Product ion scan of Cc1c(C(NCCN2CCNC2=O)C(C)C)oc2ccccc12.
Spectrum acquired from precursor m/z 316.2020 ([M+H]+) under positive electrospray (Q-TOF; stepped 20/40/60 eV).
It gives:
81.0694 [100] 187.1107 [25] 193.1922 [14] 208.0614 [14] 224.0552 [25] 234.0682 [16]
